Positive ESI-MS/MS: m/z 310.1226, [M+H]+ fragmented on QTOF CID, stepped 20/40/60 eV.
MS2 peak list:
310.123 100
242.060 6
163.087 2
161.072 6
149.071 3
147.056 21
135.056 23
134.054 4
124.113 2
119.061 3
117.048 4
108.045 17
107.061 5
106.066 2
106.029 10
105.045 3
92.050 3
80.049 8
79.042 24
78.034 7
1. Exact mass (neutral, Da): 309.1147
2. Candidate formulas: C11H20FN3O4S (-1.7 ppm), C14H19N3O3S (+2.0 ppm), C14H22ClF2NS (+7.7 ppm); 38 CHNOPSFCl formulas within 10 ppm
3. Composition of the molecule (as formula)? C14H19N3O3S
4. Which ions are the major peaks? 147.056 C8H7N2O+, 135.056 C7H7N2O+, 108.045 C6H6NO+, 106.029 C6H4NO+, 79.042 C5H5N+
5. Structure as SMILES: O=C(c1cccnc1)N1CC(S(=O)(=O)NC2CCCC2)C1
